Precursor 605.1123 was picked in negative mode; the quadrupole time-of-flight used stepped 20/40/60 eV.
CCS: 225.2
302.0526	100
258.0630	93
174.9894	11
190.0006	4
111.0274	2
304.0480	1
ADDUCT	[2M-H]-
FORMULA	C12H17NO4S2
FRAGMENTS	302.0526 C12H16NO4S2-, 258.0630 C11H16NO2S2-, 190.0006 C6H8NO2S2-, 174.9894 C6H7O2S2-
GROUPS	carboxylic acid, sulfonamide, pyrrolidine, thiophene
SMILES	CCc1ccc(S(=O)(=O)N2CC(C)C(C(=O)O)C2)s1
NAME	rac-(3R,4R)-1-[(5-ethylthiophen-2-yl)sulfonyl]-4-methylpyrrolidine-3-carboxylic acid
